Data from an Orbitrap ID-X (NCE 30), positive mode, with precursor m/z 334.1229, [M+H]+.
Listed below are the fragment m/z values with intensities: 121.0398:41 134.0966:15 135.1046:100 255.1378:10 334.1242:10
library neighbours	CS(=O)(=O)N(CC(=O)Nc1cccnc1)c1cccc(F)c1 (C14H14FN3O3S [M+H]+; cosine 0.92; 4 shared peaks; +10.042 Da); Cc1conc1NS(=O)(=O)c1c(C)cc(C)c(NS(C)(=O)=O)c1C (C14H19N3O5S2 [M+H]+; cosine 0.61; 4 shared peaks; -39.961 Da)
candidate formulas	C16H19N3O3S (+2.7 ppm), C13H18ClF2N5O (-3.5 ppm), C15H21ClFNO4 (+3.9 ppm), C19H15F4N (+4.7 ppm); 33 CHNOPSFCl formulas within 5 ppm
formula	C16H19N3O3S
smiles	O=S(C)(=O)N(CC(=O)Nc1cccnc1)c1cc(C)ccc1C
name	2-[2,5-dimethyl(methylsulfonyl)anilino]-N-(3-pyridinyl)acetamide
